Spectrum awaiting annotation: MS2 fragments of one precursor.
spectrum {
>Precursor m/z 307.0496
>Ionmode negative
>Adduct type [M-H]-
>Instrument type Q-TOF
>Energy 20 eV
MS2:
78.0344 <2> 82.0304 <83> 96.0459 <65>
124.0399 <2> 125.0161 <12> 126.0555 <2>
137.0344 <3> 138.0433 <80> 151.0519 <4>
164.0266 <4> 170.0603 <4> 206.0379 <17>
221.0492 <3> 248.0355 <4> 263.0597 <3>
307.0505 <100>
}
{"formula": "C14H13ClN2O4", "name": "2-{N-[(2-chlorophenyl)methyl]-1-(5-methyl-1,2-oxazol-3-yl)formamido}acetic acid", "smiles": "c1(C(=O)N(CC(=O)O)Cc2ccccc2Cl)cc(C)on1"}
